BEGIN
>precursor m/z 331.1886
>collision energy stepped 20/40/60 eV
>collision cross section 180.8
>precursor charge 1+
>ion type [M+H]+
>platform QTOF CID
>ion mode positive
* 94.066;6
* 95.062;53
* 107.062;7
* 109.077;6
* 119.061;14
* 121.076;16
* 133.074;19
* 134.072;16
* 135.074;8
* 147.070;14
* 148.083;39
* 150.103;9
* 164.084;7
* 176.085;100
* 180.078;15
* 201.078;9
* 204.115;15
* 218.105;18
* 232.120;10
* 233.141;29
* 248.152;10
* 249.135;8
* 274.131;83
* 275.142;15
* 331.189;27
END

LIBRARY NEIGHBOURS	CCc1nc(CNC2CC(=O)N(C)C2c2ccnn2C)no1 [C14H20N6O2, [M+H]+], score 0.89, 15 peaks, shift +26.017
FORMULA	C16H22N6O2
FRAGMENTS	274.131 C13H16N5O2+; 233.141 C12H17N4O+; 95.062 C5H7N2+
RDBE	9
SMILES	CCc1nc(CNC2CC(=O)N(C3CC3)C2c2ccnn2C)no1
